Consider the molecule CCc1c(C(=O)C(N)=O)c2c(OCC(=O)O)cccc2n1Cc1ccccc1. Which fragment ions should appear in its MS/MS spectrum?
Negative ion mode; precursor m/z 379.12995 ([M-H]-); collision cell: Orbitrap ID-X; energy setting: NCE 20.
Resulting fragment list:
321.12323 | 100 C19H17N2O3-; 379.12872 | 8 C21H19N2O5-; 41.99828 | 7 CNO-; 278.11774 | 4 C18H16NO2-
